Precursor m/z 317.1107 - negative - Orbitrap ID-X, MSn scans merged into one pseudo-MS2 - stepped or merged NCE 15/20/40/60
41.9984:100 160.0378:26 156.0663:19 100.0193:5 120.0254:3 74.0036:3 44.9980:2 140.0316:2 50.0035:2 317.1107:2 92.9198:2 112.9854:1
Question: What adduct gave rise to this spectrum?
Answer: [M-H]-
Question: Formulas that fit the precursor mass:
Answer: C11H24ClFN2O3S (-0.1 ppm), C12H22N4O2S2 (-1.4 ppm), C20H15FN2O (+3.6 ppm), C14H17F3N2O3 (-3.6 ppm), C12H16F6N2O (+4.1 ppm); 30 CHNOPSFCl formulas within 5 ppm
Question: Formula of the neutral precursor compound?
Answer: C14H17F3N2O3
Question: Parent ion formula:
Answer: C14H16F3N2O3-
Question: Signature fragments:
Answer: 41.9984 = cyanate
Question: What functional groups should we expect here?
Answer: alcohol; urea; benzene ring; trifluoromethyl
Question: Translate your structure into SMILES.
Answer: O=C(NCC1(O)CCOCC1)Nc1ccccc1C(F)(F)F
